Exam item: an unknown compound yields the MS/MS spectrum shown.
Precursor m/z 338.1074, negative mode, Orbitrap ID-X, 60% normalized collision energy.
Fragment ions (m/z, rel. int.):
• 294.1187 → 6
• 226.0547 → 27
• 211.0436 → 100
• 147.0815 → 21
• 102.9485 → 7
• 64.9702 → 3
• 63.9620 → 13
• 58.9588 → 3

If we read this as [M-H]-, the neutral should be 338.1074 + 1.0073 = 339.1147 Da.
Even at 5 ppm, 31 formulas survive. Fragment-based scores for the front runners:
C13H22FNO6S -1.5 ppm, 94%
C16H21NO5S +1.9 ppm, 94%
C14H23F2NO2S2 +2.5 ppm, 94%
Candidate C16H21NO5S preferred (+1.9 ppm, RDBE 7); candidates such as C13H22FNO6S achieve the same coverage only with more heteroatom kinds.
With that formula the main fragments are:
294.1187 C15H20NO3S-, loss of carbon dioxide (CO2)
226.0547 C10H12NO3S-, loss of C6H8O2
211.0436 C10H11O3S-, loss of C6H9NO2
147.0815 C10H11O-, loss of C6H9NO4S
63.9620 O2S-, loss of C16H20NO3
Assigned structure CC1C(C(=O)O)CCN1S(=O)(=O)c1ccc2c(c1)CC(C)(C)O2; molecular formula C16H21NO5S.
The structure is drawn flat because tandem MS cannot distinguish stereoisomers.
